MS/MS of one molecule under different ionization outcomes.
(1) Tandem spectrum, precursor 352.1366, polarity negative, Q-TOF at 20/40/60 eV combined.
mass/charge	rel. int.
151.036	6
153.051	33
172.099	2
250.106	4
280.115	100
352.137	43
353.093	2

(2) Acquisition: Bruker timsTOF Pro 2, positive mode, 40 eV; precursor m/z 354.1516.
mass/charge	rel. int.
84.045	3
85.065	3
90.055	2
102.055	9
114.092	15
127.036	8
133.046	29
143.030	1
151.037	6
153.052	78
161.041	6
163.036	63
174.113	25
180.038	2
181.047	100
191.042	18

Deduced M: 353.1439 from 352.1366 as [M-H]-, 353.1443 from 354.1516 as [M+H]+.
formula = C18H21F2NO4
fragments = from the [M+H]+ precursor, 181.047 C10H7F2O+; 174.113 C8H16NO3+; 163.036 C10H5F2+; 153.052 C9H7F2+; 114.092 C6H12NO+
smiles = O=C(O)CCN(C(=O)C1CC1c1ccc(F)c(F)c1)C1CCOCC1
